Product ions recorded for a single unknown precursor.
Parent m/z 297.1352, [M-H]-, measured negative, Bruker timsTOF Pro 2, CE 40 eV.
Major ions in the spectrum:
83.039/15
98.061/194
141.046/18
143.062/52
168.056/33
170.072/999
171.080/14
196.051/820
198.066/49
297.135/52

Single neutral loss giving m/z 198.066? C5H9NO. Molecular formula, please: C16H18N4O2. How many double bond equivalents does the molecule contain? 10. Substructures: alcohol, urea, benzene ring, pyrrolidine, pyrimidine. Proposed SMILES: C1CC(CO)CN1C(=O)Nc1cnc(-c2ccccc2)nc1.
